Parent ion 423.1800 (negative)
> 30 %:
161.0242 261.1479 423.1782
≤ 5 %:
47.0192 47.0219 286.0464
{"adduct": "[M-H]-", "formula": "C25H28O6", "smiles": "CC(C)=CCc1c(O)c(CC=C(C)C)c2c(c1O)C(=O)C(c1ccc(O)cc1O)CO2", "name": "Orientanol E", "instrument": "Orbitrap ID-X", "collision_energy": "NCE 20%"}
